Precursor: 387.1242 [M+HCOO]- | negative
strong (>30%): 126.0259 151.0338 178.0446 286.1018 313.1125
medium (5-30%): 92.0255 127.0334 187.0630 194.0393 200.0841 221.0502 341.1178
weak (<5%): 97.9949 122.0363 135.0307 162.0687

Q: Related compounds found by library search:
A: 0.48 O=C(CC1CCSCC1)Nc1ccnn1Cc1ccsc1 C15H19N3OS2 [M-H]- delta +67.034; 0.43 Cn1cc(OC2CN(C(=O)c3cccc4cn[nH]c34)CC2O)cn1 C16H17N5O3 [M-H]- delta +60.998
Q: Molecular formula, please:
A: C16H18N6OS
Q: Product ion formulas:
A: 313.1125 C16H17N4OS-; 221.0502 C9H9N4OS-; 194.0393 C8H8N3OS-; 178.0446 C8H8N3S-; 92.0255 C4H2N3-
Q: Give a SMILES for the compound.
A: N1=NC1(CCC#C)CCNC(=O)c1cnn(-c2nc(CC)cs2)c1
Q: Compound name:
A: N-{2-[3-(but-3-yn-1-yl)-3H-diazirin-3-yl]ethyl}-1-(4-ethyl-1,3-thiazol-2-yl)-1H-pyrazole-4-carboxamide
Q: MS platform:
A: Bruker timsTOF Pro 2
Q: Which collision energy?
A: 20/40/60 eV combined
Q: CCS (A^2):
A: 198.2
